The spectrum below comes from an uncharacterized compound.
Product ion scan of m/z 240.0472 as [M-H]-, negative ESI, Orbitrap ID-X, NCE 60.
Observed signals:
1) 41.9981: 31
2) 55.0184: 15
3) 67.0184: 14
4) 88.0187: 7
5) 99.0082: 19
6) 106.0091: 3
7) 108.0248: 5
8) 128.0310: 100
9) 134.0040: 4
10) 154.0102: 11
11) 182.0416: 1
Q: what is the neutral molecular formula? C11H9F2NO3
Translate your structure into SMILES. N1(c2ccc(F)c(F)c2)CC(C(=O)O)CC1=O
